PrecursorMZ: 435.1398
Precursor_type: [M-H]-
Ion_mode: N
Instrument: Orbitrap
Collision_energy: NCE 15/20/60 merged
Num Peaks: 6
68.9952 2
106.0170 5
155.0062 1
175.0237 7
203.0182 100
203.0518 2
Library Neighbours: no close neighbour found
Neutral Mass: 436.1471
Candidate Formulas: C19H19F3N6O3 (0.0 ppm), C20H27ClF2O6 (+1.5 ppm), C24H24N2O4S (+3.2 ppm); 116 CHNOPSFCl formulas within 5 ppm
Formula: C19H19F3N6O3
Fragments: 203.0182 C6H2F3N4O-; 175.0237 C5H2F3N4-
Smiles: n1nc(C(F)(F)F)n2nc(OCC3CCN(C(=O)Nc4ccccc4OC)C3)ccc12
